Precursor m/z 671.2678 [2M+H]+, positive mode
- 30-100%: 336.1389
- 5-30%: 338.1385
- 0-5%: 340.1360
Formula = C16H21N3O3S
Instrument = Bruker timsTOF Pro 2
Collision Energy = 20 eV
Ccs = 240.2
